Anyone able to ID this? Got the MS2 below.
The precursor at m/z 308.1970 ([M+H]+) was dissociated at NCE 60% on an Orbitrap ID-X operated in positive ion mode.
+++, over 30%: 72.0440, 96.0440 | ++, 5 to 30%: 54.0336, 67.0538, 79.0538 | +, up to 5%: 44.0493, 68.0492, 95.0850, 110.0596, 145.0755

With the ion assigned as [M+H]+, the free molecule has mass 308.1970 - 1.0073 = 307.1897.
We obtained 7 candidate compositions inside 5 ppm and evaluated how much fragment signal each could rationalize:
C16H25N3O3 +0.4 ppm, 100%
C9H25N9OS -1.8 ppm, 99%
C11H26ClN7O +3.2 ppm, 37%
C10H26N7O2P +3.8 ppm, 99%
C16H25N3O3 explains the most fragment signal, so it is taken as the formula (+0.4 ppm, 6 rings plus double bonds).
Fragment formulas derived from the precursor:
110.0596 C6H8NO+, loss of C10H18N2O2
96.0440 C5H6NO+, loss of C11H20N2O2
79.0538 C6H7+, loss of C10H19N3O3
72.0440 C3H6NO+, loss of C13H20N2O2
67.0538 C5H7+, loss of C11H19N3O3
54.0336 C3H4N+, loss of C13H22N2O3
44.0493 C2H6N+, loss of C14H20N2O3
The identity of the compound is Cc1cnc(COCC(=O)N2CCC3(CCCN3C)CC2)o1, formula C16H25N3O3.
